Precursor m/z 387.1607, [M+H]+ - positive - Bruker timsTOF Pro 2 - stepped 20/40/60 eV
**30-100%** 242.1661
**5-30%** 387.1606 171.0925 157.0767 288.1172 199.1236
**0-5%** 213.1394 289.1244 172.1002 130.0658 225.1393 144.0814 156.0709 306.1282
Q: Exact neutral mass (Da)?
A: 386.1525
Q: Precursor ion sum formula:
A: C18H23N6O2S+
Q: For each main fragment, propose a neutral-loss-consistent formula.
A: 288.1172 C15H18N3OS+, 242.1661 C15H20N3+, 213.1394 C14H17N2+, 199.1236 C13H15N2+, 172.1002 C11H12N2+, 171.0925 C11H11N2+, 157.0767 C10H9N2+, 130.0658 C9H8N+
Q: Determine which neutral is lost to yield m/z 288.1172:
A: C3H5N3O
Q: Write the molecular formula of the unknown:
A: C18H22N6O2S
Q: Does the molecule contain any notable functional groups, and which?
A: sulfonamide, benzene ring, pyrazole
Q: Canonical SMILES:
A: Cn1nncc1S(=O)(=O)N1Cc2cnn(-c3ccccc3)c2CC(C)(C)C1
Q: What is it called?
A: 5-({7,7-dimethyl-1-phenyl-1H,4H,5H,6H,7H,8H-pyrazolo[4,3-c]azepin-5-yl}sulfonyl)-1-methyl-1H-1,2,3-triazole
